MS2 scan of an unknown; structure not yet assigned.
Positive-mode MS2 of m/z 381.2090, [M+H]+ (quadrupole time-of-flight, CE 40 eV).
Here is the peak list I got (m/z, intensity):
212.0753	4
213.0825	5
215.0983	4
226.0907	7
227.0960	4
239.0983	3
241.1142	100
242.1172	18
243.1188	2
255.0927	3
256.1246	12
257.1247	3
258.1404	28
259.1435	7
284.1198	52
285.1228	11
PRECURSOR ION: C22H26FN4O+
FRAGMENTS: 284.1198 C16H15FN3O+; 258.1404 C15H17FN3+; 256.1246 C15H15FN3+; 241.1142 C15H14FN2+; 226.0907 C14H11FN2+
FORMULA: C22H25FN4O
GROUPS: urea; benzene ring; piperidine; pyrimidine; aryl fluoride
SMILES: O=C(NC1CC=CCC1)N1CCC(c2nccc(-c3ccc(F)cc3)n2)CC1
